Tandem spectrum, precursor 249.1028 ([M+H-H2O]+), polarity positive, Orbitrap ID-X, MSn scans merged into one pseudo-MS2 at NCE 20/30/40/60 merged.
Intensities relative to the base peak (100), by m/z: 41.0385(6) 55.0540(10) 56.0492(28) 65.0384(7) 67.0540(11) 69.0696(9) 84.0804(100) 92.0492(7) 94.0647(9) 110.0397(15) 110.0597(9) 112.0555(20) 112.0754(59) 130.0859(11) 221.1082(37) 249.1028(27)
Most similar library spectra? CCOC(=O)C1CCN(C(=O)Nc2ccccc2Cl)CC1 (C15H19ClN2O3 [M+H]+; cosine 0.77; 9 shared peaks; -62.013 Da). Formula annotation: C13H15FN2O3. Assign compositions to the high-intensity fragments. 221.1082 C12H14FN2O+; 112.0754 C6H10NO+; 84.0804 C5H10N+. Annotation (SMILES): O=C(O)C1CCCN(C(=O)Nc2ccccc2F)C1.
